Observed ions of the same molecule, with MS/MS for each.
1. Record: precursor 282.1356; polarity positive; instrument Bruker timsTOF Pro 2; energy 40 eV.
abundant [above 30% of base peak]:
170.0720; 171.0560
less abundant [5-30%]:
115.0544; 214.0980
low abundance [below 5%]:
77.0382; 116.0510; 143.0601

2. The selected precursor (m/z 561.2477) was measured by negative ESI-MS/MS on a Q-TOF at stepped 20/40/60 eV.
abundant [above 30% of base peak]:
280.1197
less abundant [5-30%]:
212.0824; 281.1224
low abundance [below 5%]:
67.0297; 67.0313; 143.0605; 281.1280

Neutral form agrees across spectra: 281.1283 from 282.1356 as [M+H]+, 281.1275 from 561.2477 as [2M-H]-.
formula	C15H15N5O
fragments	from the [2M-H]- precursor, 280.1197 C15H14N5O-, 212.0824 C12H10N3O-
smiles	O=C(NCCn1ccnc1)c1cc(-c2ccccc2)[nH]n1
name	N-[2-(1H-imidazol-1-yl)ethyl]-5-phenyl-1H-pyrazole-3-carboxamide
